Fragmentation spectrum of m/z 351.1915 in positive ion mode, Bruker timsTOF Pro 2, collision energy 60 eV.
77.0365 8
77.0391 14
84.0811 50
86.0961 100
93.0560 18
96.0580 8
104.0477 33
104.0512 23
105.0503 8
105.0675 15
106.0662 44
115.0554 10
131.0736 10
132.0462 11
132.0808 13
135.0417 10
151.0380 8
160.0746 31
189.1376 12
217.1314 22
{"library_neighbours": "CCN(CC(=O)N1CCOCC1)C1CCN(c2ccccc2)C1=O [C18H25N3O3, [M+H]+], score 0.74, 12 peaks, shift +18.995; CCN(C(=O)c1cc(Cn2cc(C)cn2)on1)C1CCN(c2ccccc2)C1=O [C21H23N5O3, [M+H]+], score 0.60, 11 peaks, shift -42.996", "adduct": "[M+Na]+", "candidate_formulas": "C17H24N6O (+3.4 ppm), C13H29FN2O6 (+4.0 ppm), C21H28O3 (-4.8 ppm), C12H24F4N6 (+7.4 ppm); 23 CHNOPSFCl formulas within 10 ppm", "formula": "C17H24N6O", "smiles": "n1nnc(CN(CC)C2CCN(c3ccccc3)C2=O)n1CCC"}
